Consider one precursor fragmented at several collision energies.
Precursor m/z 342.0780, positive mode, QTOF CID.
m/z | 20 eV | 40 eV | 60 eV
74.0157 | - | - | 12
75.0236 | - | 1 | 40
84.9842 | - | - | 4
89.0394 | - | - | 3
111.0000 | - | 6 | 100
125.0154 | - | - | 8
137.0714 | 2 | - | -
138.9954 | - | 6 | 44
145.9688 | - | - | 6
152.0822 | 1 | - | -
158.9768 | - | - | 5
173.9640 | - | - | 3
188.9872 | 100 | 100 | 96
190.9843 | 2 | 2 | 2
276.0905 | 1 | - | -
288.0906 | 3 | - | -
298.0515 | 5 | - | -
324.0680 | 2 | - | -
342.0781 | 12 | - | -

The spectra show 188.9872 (C8H7Cl2O+) as the strongest signal at low energy, with 111.0000 (C6H4Cl+) taking its place at high energy.
Ion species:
[M+H]+
Annotate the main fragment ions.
188.9872 C8H7Cl2O+, 138.9954 C7H4ClO+, 111.0000 C6H4Cl+
What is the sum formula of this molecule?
C15H17Cl2N3O2
Molecular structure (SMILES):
COc1cc(Cl)c(CNC2CCOC2c2ccn[nH]2)cc1Cl
